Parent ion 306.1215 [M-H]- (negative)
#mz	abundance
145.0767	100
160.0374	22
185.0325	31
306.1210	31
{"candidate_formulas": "C10H18FN5O5 (-1.4 ppm), C13H17N5O4 (+2.4 ppm), C16H16F3N3 (-2.8 ppm), C11H22N3O5P (-3.0 ppm), C9H21F3N3O3P (+4.9 ppm); 13 CHNOPSFCl formulas within 5 ppm", "formula": "C16H16F3N3", "smiles": "Cc1cc(C)cc(NC(N)=Nc2ccccc2C(F)(F)F)c1", "name": "1A-116", "instrument": "Orbitrap ID-X", "collision_energy": "NCE 15"}
